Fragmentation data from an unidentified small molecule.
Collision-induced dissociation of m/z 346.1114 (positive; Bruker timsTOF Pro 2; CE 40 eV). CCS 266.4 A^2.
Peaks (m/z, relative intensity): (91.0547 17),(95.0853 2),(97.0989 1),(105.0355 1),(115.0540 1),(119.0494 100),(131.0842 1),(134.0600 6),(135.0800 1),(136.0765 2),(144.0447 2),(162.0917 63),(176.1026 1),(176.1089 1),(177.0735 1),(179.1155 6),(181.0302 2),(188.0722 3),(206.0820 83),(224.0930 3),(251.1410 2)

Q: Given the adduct [M+H]+, what is the neutral mass? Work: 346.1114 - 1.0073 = 345.1041 Da.
Even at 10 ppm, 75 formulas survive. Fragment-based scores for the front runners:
C11H19N7O2S2 -0.1 ppm, 100%
C16H13F2N5O2 +1.1 ppm, 99%
C18H19NO4S +1.9 ppm, 100%
C16H16FN5OS -5.3 ppm, 100%
Both C18H19NO4S and C11H19N7O2S2 annotate the same product ions, yet the formula is C18H19NO4S (+1.9 ppm, RDBE 10).
Candidate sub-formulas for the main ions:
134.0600 C8H8NO+, loss of C10H12O3S
119.0494 C8H7O+, loss of C10H13NO3S
91.0547 C7H7+, loss of C11H13NO4S; benzyl/tropylium
Proposed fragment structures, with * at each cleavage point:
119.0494 *C(=O)C(*)c1ccccc1
91.0547 *C(*)c1ccccc1
Candidate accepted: O=C(O)C(CNS(=O)(=O)c1ccc(C2CC2)cc1)c1ccccc1, C18H19NO4S.
